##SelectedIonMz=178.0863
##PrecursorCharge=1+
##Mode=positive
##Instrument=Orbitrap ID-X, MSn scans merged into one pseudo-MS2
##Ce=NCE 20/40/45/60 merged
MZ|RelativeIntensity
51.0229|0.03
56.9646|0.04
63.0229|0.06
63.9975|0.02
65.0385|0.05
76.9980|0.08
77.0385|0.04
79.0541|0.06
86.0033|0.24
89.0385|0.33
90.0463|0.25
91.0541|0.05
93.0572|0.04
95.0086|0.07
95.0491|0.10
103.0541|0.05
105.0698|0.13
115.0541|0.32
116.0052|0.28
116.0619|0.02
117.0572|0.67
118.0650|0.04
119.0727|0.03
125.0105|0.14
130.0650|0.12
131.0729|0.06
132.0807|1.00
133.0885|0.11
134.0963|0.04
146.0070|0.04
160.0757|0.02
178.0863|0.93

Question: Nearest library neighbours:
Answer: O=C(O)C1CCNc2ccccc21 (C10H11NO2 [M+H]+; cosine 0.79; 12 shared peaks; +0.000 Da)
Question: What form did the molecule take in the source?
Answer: [M+H]+
Question: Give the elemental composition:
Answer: C10H11NO2
Question: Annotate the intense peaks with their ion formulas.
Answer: 132.0807 C9H10N+; 117.0572 C8H7N+; 115.0541 C9H7+; 90.0463 C7H6+; 89.0385 C7H5+
Question: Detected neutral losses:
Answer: CH2O2 (formic acid (or H2O + CO)) to 132.0807
Question: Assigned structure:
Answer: O=C(O)Cc1ccc2c(c1)NCC2
Question: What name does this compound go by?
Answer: 2-(2,3-dihydro-1H-indol-6-yl)acetic acid
